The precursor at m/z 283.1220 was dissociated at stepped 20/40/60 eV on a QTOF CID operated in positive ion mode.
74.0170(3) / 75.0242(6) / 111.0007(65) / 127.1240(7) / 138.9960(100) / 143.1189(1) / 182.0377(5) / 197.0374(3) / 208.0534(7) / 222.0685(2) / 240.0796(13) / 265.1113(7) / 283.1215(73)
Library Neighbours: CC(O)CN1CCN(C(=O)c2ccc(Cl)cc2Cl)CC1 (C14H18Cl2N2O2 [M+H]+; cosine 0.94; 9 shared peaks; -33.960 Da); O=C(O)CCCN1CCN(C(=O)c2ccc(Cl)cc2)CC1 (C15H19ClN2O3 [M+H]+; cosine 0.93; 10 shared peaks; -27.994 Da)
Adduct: [M+H]+
Formula: C14H19ClN2O2
Fragments: 265.1113 C14H18ClN2O+, 240.0796 C12H15ClNO2+, 208.0534 C11H11ClNO+, 182.0377 C9H9ClNO+, 138.9960 C7H4ClO+, 127.1240 C7H15N2+, 111.0007 C6H4Cl+, 75.0242 C6H3+
Name: 1-[4-(4-chlorobenzoyl)piperazin-1-yl]propan-2-ol
Smiles: CC(O)CN1CCN(C(=O)c2ccc(Cl)cc2)CC1
